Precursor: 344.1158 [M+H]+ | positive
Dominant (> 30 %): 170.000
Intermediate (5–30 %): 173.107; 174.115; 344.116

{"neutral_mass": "343.1088", "formula": "C18H18ClN3O2", "smiles": "COc1ncc(C(=O)N2CCN(C3CC3)c3ccccc32)cc1Cl", "instrument": "Orbitrap ID-X", "collision_energy": "NCE 20%"}
